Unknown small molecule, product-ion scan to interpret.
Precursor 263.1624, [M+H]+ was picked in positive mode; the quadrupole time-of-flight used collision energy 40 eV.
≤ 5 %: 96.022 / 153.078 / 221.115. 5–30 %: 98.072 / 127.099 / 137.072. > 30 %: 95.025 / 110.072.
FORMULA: C12H18N6O
SMILES: Cc1nnc(CNC(=O)c2ccnn2C(C)C)n1C
NAME: N-[(4,5-dimethyl-4H-1,2,4-triazol-3-yl)methyl]-1-(propan-2-yl)-1H-pyrazole-5-carboxamide
